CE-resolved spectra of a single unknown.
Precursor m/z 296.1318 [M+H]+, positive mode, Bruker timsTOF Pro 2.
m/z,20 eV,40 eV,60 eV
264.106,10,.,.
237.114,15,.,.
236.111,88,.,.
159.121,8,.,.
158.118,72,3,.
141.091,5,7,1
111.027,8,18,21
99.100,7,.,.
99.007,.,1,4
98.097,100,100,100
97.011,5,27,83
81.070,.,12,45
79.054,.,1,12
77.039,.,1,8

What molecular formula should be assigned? C15H21NO3S. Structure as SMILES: COC(=O)C1(NC(=O)CCc2ccsc2)CCCCC1.
